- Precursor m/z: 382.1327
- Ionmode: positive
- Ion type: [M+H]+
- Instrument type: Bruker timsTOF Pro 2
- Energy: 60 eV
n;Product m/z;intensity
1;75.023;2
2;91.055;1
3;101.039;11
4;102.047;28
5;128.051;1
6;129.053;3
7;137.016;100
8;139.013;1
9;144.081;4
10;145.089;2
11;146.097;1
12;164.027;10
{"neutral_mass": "381.1244", "precursor_ion": "C21H21ClN3O2+", "fragments": "164.027 C9H7ClN+, 102.047 C8H6+, 101.039 C8H5+", "formula": "C21H20ClN3O2", "smiles": "NC(=O)C1(c2ccccc2)CCN(Cc2coc(-c3ccc(Cl)cc3)n2)C1"}
